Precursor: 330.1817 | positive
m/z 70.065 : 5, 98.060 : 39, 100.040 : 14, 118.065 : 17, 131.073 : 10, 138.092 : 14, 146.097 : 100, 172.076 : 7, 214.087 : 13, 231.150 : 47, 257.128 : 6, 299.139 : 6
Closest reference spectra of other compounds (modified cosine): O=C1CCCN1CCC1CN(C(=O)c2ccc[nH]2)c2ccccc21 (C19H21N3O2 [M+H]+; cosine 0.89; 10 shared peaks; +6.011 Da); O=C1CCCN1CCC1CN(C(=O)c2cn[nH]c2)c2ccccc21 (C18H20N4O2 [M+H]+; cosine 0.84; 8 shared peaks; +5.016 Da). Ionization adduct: [M+H]+. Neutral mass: 329.1739. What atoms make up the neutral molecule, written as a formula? C18H23N3O3. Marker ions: 70.065 = pyrrolinium (proline/pyrrolidine immonium). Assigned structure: CNC(=O)CC(=O)N1CC(CCN2CCCC2=O)c2ccccc21. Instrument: Bruker timsTOF Pro 2. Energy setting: 40 eV. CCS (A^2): 168.2.
